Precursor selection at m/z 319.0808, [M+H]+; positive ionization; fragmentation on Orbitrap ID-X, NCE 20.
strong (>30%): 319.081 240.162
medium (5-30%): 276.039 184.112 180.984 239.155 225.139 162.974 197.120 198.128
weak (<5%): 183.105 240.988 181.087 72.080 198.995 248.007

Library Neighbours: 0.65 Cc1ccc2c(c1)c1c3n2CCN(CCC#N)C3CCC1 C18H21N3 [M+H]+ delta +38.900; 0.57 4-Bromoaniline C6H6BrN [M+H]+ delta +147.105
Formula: C16H19BrN2
Groups: tertiary amine, benzene ring, indole, aryl bromide
Smiles: CCN1CCn2c3c(c4cc(Br)ccc42)CCCC31
Name: Antidepressant agent 1
